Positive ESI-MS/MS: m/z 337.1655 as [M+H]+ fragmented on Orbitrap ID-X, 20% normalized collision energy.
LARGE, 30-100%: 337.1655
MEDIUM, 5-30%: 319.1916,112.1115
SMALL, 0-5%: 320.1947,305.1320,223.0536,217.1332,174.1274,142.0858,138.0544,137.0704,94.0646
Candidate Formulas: C19H20N4O2 (-1.2 ppm), C12H25F4N2O2P (-2.2 ppm), C14H20F4N4O (+2.7 ppm); 22 CHNOPSFCl formulas within 5 ppm
Formula: C19H20N4O2
Precursor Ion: C19H21N4O2+
Fragments: 174.1274 C12H16N+
Smiles: CC(C)CCC(=O)Nc1ccccc1-c1nc(-c2ccncc2)no1
